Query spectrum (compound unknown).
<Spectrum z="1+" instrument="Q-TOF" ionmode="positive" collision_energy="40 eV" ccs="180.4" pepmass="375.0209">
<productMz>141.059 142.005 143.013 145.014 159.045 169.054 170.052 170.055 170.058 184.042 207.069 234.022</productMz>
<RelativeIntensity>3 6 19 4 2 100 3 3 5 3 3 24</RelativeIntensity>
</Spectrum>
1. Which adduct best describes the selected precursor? [M+H]+
2. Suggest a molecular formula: C17H11ClN2O4S
3. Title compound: N-(5-chloro-2-hydroxyphenyl)-3-oxo-2-azatricyclo[6.3.1.0,4,12]dodeca-1(11),4(12),5,7,9-pentaene-9-sulfonamide
4. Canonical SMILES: O=C1Nc2ccc(S(=O)(=O)Nc3cc(Cl)ccc3O)c3cccc1c23
